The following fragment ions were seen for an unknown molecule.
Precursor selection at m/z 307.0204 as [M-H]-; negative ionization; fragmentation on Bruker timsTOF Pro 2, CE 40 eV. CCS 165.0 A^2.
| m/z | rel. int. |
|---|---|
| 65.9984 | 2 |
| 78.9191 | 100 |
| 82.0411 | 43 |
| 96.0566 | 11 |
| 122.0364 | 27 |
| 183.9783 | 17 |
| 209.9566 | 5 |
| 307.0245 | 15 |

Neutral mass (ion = [M-H]-): 307.0204 + 1.0073 = 308.0277 Da.
The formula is C12H13BrN4O (+1.3 ppm, RDBE 8).
Fragment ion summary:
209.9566 C8H5BrNO-, loss of C4H7N3
183.9783 C7H7BrN-, loss of C5H5N3O
122.0364 C5H4N3O-, loss of C7H8BrN
96.0566 C4H6N3-, loss of C8H6BrNO
82.0411 C3H4N3-, loss of C9H8BrNO
78.9191 Br-, loss of C12H12N4O; bromide
Annotated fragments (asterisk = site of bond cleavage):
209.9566 *C(=O)Nc1ccc(Br)c(C)c1
183.9783 *Nc1ccc(Br)c(C)c1
122.0364 *C(=O)Cn1cnc(C)n1
96.0566 *Cn1cnc(C)n1
So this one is N-(4-bromo-3-methylphenyl)-2-(3-methyl-1H-1,2,4-triazol-1-yl)acetamide, C12H13BrN4O, with SMILES n1cn(CC(=O)Nc2ccc(Br)c(C)c2)nc1C.
